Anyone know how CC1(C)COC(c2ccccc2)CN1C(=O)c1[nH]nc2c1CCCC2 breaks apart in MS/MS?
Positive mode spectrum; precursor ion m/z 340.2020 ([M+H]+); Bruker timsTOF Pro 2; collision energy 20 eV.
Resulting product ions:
#mass|I(rel) [%]
149.072|51
251.119|8
268.145|100
340.203|7
CCS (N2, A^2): 185.4
